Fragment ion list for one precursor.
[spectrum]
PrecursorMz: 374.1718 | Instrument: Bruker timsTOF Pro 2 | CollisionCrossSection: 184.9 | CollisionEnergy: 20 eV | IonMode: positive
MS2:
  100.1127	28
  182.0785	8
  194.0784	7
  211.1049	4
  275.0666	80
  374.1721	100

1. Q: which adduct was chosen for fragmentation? [M+H]+
2. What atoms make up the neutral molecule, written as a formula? C17H25F2N3O2S
3. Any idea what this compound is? N-{[1-(3,4-difluorophenyl)pyrrolidin-3-yl]methyl}-3-methylpiperidine-1-sulfonamide
4. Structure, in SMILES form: CC1CCCN(S(=O)(=O)NCC2CCN(c3ccc(F)c(F)c3)C2)C1
